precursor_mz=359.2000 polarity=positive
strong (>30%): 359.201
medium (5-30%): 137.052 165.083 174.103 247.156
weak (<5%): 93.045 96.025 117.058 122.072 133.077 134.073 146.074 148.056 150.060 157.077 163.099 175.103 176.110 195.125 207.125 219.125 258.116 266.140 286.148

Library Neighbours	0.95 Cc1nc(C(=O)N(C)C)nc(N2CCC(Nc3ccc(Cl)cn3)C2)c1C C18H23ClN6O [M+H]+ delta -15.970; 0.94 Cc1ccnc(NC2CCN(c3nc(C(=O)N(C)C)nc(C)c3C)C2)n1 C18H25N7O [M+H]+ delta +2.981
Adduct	[M+H]+
Formula	C18H23FN6O
Groups	amide; pyridine; pyrrolidine; pyrimidine; aryl fluoride
Smiles	Cc1nc(C(=O)N(C)C)nc(N2CCC(Nc3ncccc3F)C2)c1C
Instrument	Bruker timsTOF Pro 2
Collision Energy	stepped 20/40/60 eV
Ccs	182.4
